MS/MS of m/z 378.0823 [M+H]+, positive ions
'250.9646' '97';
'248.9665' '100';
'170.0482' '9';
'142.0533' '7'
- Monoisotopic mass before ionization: 377.0739
- Formula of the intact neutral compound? C17H20BrN3O2
- Substructures: amide; benzene ring; pyrazole; aryl bromide
- Structure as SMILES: CCN(CC1CCOC1)C(=O)c1cnn(-c2ccc(Br)cc2)c1
- Which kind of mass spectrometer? Bruker timsTOF Pro 2
- CE: 40 eV
- Collision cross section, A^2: 184.0
